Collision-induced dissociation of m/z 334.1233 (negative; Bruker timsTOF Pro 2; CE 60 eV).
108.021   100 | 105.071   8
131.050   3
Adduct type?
[M-H]-
Which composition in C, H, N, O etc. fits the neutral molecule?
C16H21N3O3S
Identify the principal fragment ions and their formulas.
131.050 C9H7O-, 108.021 C4H2N3O-, 105.071 C8H9-
Structure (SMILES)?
CCS(=O)(=O)CCn1cc(NC(=O)Cc2ccccc2C)cn1
